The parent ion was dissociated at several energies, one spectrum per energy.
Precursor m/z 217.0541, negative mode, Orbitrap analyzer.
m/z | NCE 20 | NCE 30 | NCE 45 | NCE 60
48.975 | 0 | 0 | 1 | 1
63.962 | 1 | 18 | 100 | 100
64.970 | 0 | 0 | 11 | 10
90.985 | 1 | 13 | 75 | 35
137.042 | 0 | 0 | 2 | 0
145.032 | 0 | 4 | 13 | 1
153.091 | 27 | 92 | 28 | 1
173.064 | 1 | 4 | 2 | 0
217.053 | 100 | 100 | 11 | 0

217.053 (C9H13O4S-) rules the low-energy spectrum, and 63.962 (O2S-) rules the high-energy one.
Selected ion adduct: [M-H]-
Peak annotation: 153.091 C9H13O2-, 145.032 C6H9O2S-, 90.985 C2H3O2S-, 64.970 HO2S-, 63.962 O2S-
Identify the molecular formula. C9H14O4S
2D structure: CC1(C(=O)O)CC2CCC(C1)S2(=O)=O
